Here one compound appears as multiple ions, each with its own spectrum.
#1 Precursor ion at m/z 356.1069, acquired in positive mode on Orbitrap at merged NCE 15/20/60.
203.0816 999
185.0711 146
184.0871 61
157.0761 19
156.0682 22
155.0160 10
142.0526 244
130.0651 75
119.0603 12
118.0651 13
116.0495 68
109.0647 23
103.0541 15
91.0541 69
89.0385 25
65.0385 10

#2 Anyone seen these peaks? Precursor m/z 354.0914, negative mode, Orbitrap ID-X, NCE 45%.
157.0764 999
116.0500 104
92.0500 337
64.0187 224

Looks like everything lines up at 355.0996 from 356.1069 as [M+H]+; 355.0987 from 354.0914 as [M-H]- neutral.
Question: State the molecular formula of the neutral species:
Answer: C18H17N3O3S
Question: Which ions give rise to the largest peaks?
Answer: from the [M-H]- precursor, 157.0764 C10H9N2-, 64.0187 C4H2N-
Question: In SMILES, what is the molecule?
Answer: Cc1ccc(S(=O)(=O)NC(=O)c2cc(C)n(-c3ccccc3)n2)cc1
